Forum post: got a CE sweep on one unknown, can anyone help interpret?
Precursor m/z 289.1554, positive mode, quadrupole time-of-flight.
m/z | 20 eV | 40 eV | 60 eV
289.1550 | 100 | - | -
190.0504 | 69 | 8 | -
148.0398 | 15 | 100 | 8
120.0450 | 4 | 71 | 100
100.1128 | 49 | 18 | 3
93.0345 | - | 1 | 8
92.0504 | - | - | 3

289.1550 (C16H21N2O3+) dominates at low energy and 120.0450 (C7H6NO+) at high energy.
Which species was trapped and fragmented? [M+H]+. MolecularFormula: C16H20N2O3. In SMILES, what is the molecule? O=C1Nc2ccccc2OC1CC(=O)N1CCCCCC1.
